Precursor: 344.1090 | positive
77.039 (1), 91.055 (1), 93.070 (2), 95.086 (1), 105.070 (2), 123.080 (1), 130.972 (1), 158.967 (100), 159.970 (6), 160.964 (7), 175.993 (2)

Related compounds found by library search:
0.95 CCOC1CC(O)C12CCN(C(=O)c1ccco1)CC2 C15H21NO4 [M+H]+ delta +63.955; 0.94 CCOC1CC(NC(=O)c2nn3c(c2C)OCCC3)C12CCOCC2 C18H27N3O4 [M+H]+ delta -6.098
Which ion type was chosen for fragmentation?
[M+H]+
What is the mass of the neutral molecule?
343.1009
Which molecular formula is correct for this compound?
C16H22ClNO3S
Q: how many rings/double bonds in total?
6
Structure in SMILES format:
c1(C)csc(C(=O)NC2CC(OCC)C23CCOCC3)c1Cl
MS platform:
Bruker timsTOF Pro 2
Which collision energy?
40 eV
Collision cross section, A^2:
177.3
